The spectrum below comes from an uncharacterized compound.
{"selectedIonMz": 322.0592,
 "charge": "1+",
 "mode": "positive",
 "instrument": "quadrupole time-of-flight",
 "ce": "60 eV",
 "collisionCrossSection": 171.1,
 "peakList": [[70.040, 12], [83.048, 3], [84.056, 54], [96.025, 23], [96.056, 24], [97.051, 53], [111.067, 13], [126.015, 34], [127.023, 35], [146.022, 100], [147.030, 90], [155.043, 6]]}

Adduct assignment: [M+H]+
Which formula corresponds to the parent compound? C10H10F3N5O2S
Top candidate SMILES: N(Cc1nncn1C)S(=O)(=O)c1ccc(C(F)(F)F)nc1
